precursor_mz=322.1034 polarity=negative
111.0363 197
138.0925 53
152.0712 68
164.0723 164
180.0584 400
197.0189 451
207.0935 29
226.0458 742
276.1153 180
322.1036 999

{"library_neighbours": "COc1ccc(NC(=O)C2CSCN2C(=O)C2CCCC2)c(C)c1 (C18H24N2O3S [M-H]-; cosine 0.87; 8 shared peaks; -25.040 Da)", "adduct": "[M-H]-", "neutral_mass": "323.1104", "candidate_formulas": "C15H18FN3O2S (+0.9 ppm), C12H19F2N3O3S (-2.6 ppm), C9H20F3N3O4S (-6.1 ppm), C11H18FN3O7 (-6.8 ppm); 53 CHNOPSFCl formulas within 10 ppm", "formula": "C15H18FN3O2S", "groups": "amide, thioether, pyridine, aryl fluoride", "smiles": "C1SCC(C(=O)Nc2ccc(F)cn2)N1C(=O)C1CCCC1", "instrument": "Bruker timsTOF Pro 2", "collision_energy": "20 eV", "ccs": "175.5"}
